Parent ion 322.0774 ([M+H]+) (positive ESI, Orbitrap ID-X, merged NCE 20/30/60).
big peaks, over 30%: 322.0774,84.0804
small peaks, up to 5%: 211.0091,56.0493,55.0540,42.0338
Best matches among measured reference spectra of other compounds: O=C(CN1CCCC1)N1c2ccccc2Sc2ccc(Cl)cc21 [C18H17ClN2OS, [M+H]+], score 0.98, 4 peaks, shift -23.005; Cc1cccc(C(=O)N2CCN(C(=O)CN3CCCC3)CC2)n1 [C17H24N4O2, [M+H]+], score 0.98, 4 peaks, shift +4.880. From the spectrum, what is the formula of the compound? C15H16ClN3OS. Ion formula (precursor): C15H17ClN3OS+. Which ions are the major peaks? 84.0804 C5H10N+. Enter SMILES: O=C(CN1CCCC1)Nc1nc(-c2ccc(Cl)cc2)cs1.
